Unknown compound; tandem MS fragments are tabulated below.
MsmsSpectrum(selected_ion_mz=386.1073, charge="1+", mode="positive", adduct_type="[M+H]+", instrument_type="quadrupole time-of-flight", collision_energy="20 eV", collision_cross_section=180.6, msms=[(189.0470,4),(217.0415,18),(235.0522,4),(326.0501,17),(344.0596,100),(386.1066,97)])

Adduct [M+H]+ -> M = 386.1073 - 1.0073 = 385.1000 Da
The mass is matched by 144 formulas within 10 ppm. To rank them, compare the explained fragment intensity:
C22H21Cl2NO 0.0 ppm, 100%
C15H14F3N5O4 +0.6 ppm, 100%
C21H15N5OS +0.8 ppm, 100%
C20H17ClFN3O2 +1.8 ppm, 100%
C13H19N7O3S2 +2.5 ppm, 100%
Both C20H17ClFN3O2 and C22H21Cl2NO annotate the same product ions, yet the formula is C20H17ClFN3O2 (+1.8 ppm, RDBE 13).
So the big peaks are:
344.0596 C17H12ClFN3O2+, loss of propene (C3H6)
326.0501 C17H10ClFN3O+, loss of C3H8O
Identified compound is N-(4-chlorophenyl)-1-(3-fluorophenyl)-4-oxo-N-(propan-2-yl)-1,4-dihydropyridazine-3-carboxamide; C20H17ClFN3O2; CC(C)N(C(=O)c1nn(-c2cccc(F)c2)ccc1=O)c1ccc(Cl)cc1
